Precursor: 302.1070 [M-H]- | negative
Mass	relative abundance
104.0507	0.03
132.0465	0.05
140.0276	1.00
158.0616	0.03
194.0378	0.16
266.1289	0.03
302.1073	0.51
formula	C16H18ClN3O
smiles	Cc1ccc(NC(=O)C2CCc3cnn(C)c3C2)cc1Cl
instrument	Bruker timsTOF Pro 2
collision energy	40 eV
